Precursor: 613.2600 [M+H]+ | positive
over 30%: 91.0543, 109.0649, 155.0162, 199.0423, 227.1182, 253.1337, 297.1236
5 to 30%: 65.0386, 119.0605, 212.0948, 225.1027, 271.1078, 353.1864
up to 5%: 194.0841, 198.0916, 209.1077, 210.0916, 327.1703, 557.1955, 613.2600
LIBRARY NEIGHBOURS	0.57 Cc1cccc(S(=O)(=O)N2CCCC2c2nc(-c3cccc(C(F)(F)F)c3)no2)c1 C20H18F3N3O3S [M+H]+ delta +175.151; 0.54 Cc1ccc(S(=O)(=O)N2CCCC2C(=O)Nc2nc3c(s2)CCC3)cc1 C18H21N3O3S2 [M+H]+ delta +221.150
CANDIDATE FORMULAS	C35H37ClF4N2O (-0.5 ppm), C31H45ClO8S (+0.6 ppm), C39H37N2O3P (-2.4 ppm), C35H42F2O3S2 (-2.6 ppm), C32H40N2O8S (+3.6 ppm); 339 CHNOPSFCl formulas within 5 ppm
FORMULA	C32H40N2O8S
FRAGMENTS	297.1236 C17H17N2O3+; 253.1337 C16H17N2O+; 199.0423 C9H11O3S+; 155.0162 C7H7O2S+; 91.0543 C7H7+
DIAGNOSTIC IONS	91.0543 = benzyl/tropylium
SMILES	Cc1ccc(S(=O)(=O)OCCOCCOCCOc2ccc(C=Cc3ccc(N(C)C(=O)OC(C)(C)C)cc3)cn2)cc1
INSTRUMENT	Orbitrap ID-X
COLLISION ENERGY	stepped or merged NCE 20/30/60
